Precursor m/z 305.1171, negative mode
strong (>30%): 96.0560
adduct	[M-H]-
neutral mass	306.1247
formula	C15H19ClN4O
precursor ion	C15H18ClN4O-
groups	amide; benzene ring; aryl chloride
smiles	Cc1nc(C)n(C(C)CC(=O)Nc2cc(Cl)ccc2C)n1
name	N-(5-chloro-2-methylphenyl)-3-(3,5-dimethyl-1H-1,2,4-triazol-1-yl)butanamide
instrument	Orbitrap ID-X
collision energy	NCE 60
